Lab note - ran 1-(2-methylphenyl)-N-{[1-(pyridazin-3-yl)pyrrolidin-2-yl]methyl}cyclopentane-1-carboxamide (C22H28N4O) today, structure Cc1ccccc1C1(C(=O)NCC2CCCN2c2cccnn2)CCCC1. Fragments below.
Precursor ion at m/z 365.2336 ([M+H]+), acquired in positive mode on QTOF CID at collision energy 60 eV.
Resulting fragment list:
strong (>30%): 105.0705 [C8H9+] 162.1034 [C9H12N3+]
medium (5-30%): 108.0562 [C5H6N3+] 159.1176 [C12H15+]
weak (<5%): 77.0396 [C6H5+] 79.0545 [C6H7+] 103.0551 [C8H7+] 117.0702 [C9H9+] 120.0565 [C6H6N3+] 134.0721 [C7H8N3+]
